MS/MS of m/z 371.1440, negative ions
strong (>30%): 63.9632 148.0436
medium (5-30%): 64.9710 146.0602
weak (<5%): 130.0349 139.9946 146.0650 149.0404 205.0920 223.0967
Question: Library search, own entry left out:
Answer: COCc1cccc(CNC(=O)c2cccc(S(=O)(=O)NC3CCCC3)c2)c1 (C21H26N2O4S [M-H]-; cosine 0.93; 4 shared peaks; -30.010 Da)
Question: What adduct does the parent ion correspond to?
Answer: [M-H]-
Question: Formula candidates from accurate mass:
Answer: C13H30ClN4O2PS (-0.8 ppm), C20H24N2O3S (+1.4 ppm), C15H28ClF2N2O2P (-8.7 ppm), C8H21F5N8OS (+9.0 ppm); 95 CHNOPSFCl formulas within 10 ppm
Question: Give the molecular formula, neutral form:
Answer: C20H24N2O3S
Question: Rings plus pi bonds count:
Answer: 10
Question: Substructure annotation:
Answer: amide; sulfonamide; benzene ring
Question: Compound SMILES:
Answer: Cc1cccc(NC(=O)c2cccc(S(=O)(=O)NC3CCCC3)c2)c1C
Question: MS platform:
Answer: Bruker timsTOF Pro 2
Question: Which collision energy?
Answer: 60 eV
Question: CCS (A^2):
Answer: 194.8
